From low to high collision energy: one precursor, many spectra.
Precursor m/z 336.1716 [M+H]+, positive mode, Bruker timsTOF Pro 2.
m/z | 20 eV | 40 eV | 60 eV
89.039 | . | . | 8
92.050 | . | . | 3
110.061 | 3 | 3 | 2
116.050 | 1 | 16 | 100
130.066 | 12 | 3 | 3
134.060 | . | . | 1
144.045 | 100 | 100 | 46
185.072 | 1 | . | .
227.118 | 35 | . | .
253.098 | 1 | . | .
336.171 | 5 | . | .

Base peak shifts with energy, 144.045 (C9H6NO+) first, then 116.050 (C8H6N+) at the top of the ramp.
{"fragments": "227.118 C14H15N2O+; 144.045 C9H6NO+; 130.066 C9H8N+; 116.050 C8H6N+", "formula": "C20H21N3O2", "smiles": "Cc1ccc(OC2CCN(C(=O)c3cccc4[nH]ccc34)CC2)nc1"}
